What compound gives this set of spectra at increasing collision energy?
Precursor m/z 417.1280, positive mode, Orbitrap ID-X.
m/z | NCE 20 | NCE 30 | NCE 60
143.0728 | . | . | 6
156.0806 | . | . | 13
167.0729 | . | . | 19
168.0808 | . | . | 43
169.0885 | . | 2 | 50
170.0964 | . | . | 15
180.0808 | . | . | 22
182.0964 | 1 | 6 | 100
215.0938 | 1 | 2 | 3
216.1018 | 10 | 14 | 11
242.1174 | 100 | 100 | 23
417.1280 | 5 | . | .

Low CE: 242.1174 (C15H16NO2+) most intense. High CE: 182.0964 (C13H12N+) most intense.
Question: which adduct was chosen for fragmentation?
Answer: [M+H]+
Question: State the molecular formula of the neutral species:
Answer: C21H21FN2O4S
Question: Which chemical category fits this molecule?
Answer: Carbazoles
Question: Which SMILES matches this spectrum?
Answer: O=C(O)CCn1c2c(c3ccccc31)CC(NS(=O)(=O)c1ccc(F)cc1)CC2
Question: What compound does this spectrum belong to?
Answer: Ramatroban
